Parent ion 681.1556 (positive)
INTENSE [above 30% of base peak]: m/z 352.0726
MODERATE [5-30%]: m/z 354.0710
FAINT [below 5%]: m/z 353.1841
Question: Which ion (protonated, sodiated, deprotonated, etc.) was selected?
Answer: [2M+Na]+
Question: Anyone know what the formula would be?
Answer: C15H17ClFNO4
Question: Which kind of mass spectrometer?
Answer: Bruker timsTOF Pro 2
Question: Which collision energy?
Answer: 20 eV
Question: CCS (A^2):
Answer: 247.8
